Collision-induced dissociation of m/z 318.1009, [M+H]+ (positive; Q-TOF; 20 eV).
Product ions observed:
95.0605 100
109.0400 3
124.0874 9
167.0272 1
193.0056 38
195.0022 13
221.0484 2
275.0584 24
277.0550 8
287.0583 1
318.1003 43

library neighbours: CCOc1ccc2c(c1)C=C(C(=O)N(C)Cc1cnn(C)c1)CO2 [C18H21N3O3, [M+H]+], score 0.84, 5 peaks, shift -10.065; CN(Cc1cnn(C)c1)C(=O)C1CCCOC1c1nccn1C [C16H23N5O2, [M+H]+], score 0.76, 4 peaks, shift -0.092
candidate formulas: C9H15F4N5OS (+0.9 ppm), C16H16ClN3O2 (+1.6 ppm), C14H15N5O2S (-3.2 ppm), C9H10F3N9O (-7.6 ppm), C9H21ClFN5S2 (+8.0 ppm); 55 CHNOPSFCl formulas within 10 ppm
formula: C16H16ClN3O2
fragments: 193.0056 C10H6ClO2+, 124.0874 C6H10N3+, 95.0605 C5H7N2+
smiles: CN(Cc1cnn(C)c1)C(=O)C1=Cc2cc(Cl)ccc2OC1
